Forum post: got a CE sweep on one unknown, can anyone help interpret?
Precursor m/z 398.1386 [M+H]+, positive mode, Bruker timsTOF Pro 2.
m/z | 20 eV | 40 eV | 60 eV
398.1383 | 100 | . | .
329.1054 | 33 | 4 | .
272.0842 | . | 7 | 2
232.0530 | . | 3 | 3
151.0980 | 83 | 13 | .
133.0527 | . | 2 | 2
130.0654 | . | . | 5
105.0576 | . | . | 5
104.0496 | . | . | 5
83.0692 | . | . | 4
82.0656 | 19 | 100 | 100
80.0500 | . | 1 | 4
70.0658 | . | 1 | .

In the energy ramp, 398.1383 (C20H21ClN5O2+) starts as the base peak and 82.0656 (C5H8N+) ends as it.
What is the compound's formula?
C20H20ClN5O2
Inferred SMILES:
O=C(CN1CCC(n2cncn2)C1)Nc1ccc(Oc2ccccc2Cl)cc1
